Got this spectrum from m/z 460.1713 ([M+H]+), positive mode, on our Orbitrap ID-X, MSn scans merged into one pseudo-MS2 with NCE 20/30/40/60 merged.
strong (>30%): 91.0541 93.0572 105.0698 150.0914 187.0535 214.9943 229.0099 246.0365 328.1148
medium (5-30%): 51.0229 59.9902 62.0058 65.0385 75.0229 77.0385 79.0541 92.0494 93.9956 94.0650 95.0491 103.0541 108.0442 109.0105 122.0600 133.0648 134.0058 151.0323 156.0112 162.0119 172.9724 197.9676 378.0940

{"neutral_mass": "459.1650", "formula": "C23H29N3O3S2", "precursor_ion": "C23H30N3O3S2+", "smiles": "CN(C1CCCCC1)S(=O)(=O)c1ccc(NC(=S)NC(=O)CCc2ccccc2)cc1", "name": "N-({4-[cyclohexyl(methyl)sulfamoyl]phenyl}carbamothioyl)-3-phenylpropanamide"}
